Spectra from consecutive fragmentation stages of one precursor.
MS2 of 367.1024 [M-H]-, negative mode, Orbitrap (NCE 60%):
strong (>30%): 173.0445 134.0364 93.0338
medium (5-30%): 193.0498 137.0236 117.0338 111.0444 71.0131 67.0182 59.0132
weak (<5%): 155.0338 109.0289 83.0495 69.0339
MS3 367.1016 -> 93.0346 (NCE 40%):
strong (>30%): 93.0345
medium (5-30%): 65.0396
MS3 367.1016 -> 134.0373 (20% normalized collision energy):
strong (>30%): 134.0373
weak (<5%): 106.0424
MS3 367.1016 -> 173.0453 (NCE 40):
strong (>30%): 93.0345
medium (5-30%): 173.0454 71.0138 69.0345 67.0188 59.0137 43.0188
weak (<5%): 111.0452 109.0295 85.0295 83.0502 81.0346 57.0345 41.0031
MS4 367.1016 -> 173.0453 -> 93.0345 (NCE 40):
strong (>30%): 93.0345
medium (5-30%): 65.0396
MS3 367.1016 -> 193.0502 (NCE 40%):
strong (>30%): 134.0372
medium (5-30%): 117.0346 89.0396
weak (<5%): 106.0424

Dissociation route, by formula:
C17H19O9- -(C11H14O8)-> C6H5O-
C17H19O9- -(C9H13O7)-> C8H6O2-
C17H19O9- -(C10H10O4)-> C7H9O5- -(CH4O4)-> C6H5O-
C17H19O9- -(C7H10O5)-> C10H9O4-
- Which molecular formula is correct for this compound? C17H20O9
- Title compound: 4-Feruloylquinic acid
- Structure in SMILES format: COc1cc(C=CC(=O)OC2C(O)CC(O)(C(=O)O)CC2O)ccc1O
- What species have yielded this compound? Coffea canephora, Coffea arabica
